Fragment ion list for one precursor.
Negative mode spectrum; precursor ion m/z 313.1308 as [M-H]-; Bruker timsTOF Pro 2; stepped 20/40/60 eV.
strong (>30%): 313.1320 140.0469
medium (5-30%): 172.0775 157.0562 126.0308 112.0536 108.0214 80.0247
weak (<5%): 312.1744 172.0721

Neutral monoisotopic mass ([M-H]-): 313.1308 + 1.0073 = 314.1381 Da
Formula: C16H18N4O3, +0.6 ppm, RDBE 10 (one of 41 candidates at 10 ppm).
Breaking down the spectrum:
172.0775 C11H10NO-, loss of C5H7N3O2
140.0469 C5H6N3O2-, loss of C11H11NO
126.0308 C4H4N3O2-, loss of C12H13NO
112.0536 C4H6N3O-, loss of C12H11NO2
108.0214 C4H2N3O-, loss of C12H15NO2
80.0247 C3H2N3-, loss of C13H15NO3
The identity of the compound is COC(=O)c1ncn(CC(=O)NC(c2ccccc2)C2CC2)n1, formula C16H18N4O3.
